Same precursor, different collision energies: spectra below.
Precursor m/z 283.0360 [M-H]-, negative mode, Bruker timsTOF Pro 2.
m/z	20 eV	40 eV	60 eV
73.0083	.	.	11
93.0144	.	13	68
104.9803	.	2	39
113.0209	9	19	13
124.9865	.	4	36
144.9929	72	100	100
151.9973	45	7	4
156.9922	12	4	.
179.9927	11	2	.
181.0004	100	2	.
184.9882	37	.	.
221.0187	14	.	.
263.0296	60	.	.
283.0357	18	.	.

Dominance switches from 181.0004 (C8H4FNOS-) to 144.9929 (C6H3F2S-) across the collision energy range.
Determine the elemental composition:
C12H10F2N2O2S
Canonical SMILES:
Cc1cc(NC(=O)CSc2ccc(F)cc2F)on1
